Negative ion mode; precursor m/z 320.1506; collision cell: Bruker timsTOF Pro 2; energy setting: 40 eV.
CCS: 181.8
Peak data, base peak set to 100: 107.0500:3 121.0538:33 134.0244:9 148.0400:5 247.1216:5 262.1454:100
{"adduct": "[M-H]-", "formula": "C17H23NO5", "precursor_ion": "C17H22NO5-", "fragments": "262.1454 C15H20NO3-, 134.0244 C7H4NO2-, 121.0538 C7H7NO-", "smiles": "O1CCC(C(C)C(=O)Nc2ccc(OCC(=O)O)cc2C)CC1"}
